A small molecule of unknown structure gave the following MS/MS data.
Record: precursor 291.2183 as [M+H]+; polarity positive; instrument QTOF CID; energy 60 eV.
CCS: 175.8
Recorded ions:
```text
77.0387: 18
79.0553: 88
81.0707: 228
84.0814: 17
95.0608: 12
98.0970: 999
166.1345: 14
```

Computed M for [M+H]+: 291.2183 - 1.0073 = 290.2110
Accurate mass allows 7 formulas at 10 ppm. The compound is C16H26N4O (+1.2 ppm, 6 rings plus double bonds).
Can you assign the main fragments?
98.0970 C6H12N+, loss of C10H15N3O
81.0707 C6H9+, loss of C10H18N4O
79.0553 C6H7+, loss of C10H20N4O
Substructure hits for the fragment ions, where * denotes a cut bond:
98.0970 *C1(N)CCCCC1
81.0707 *C1(*)CCCCC1
79.0553 *C1(*)CCCCC1
Compound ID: 1-[4-(1-methyl-1H-pyrazol-5-yl)piperidine-1-carbonyl]cyclohexan-1-amine; molecular formula C16H26N4O; SMILES Cn1nccc1C1CCN(C(=O)C2(N)CCCCC2)CC1
